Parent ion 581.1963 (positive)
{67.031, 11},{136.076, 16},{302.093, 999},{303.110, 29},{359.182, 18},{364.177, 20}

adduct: [2M+Na]+
formula: C13H17N3O2S
smiles: CCc1cc(C(=O)NCCc2nc(C)no2)sc1C
name: 4-ethyl-5-methyl-N-[2-(3-methyl-1,2,4-oxadiazol-5-yl)ethyl]thiophene-2-carboxamide
instrument: Bruker timsTOF Pro 2
collision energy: 20/40 eV combined
ccs: 235.4
